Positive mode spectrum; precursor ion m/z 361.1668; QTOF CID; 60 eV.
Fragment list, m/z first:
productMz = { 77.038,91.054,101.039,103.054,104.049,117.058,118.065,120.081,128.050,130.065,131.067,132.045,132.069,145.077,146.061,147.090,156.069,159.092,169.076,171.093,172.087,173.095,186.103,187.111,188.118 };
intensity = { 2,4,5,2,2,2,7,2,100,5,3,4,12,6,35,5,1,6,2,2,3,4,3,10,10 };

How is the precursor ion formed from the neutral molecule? [M+H]+
State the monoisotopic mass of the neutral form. 360.1586
Composition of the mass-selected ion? C21H21N4O2+
Assign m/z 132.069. C8H8N2+
Neutral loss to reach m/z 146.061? C12H13N3O
Which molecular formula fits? C21H20N4O2
Anyone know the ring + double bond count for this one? 14
Can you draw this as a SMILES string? O=C(Nc1cccc(-n2nc(C)cc2C)c1)C1CC(=O)Nc2ccccc21
